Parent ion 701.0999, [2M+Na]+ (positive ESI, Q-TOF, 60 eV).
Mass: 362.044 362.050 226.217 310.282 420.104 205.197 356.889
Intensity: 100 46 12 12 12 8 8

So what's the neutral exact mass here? 339.0541
Predicted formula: C15H15Cl2N3O2
Report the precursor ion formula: C30H30Cl4N6NaO4+
